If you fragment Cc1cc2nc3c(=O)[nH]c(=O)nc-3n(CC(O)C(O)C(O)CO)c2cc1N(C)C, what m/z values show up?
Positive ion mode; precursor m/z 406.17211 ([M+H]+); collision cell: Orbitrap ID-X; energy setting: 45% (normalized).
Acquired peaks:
strong (>30%): 272.11438 [C13H14N5O2+]
medium (5-30%): 57.03342 [C3H5O+] 69.03337 [C4H5O+] 174.10265 201.11343 229.10851 [C12H13N4O+] 406.17181 [C18H24N5O6+]
weak (<5%): 43.01786 [C2H3O+]
